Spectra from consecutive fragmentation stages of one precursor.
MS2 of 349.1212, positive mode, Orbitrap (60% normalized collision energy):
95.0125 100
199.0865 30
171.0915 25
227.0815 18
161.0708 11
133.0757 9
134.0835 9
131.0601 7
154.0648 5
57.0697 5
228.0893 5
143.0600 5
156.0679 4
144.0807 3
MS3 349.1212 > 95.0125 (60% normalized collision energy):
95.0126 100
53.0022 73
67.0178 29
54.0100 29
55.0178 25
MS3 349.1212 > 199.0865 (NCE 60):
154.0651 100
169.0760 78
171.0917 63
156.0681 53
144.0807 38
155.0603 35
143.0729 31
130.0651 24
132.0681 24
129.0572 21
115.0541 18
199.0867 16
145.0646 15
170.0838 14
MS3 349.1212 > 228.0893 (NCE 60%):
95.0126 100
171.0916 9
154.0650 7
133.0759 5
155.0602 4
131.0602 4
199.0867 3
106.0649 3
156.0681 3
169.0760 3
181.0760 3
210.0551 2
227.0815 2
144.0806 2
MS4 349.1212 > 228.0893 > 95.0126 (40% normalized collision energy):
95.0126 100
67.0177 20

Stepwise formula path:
C17H21N2O4S+ -(C12H18N2O2S)-> C5H3O2+
C17H21N2O4S+ -(C5H10O3S)-> C12H11N2O+
C17H21N2O4S+ -(C4H9O2S)-> C13H12N2O2+ -(C8H9N2)-> C5H3O2+
1. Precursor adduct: [M+H]+
2. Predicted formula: C17H20N2O4S
3. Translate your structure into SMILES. c1cc(NS(=O)(=O)CC(C)C)cc2c1CCN2C(=O)c1ccco1
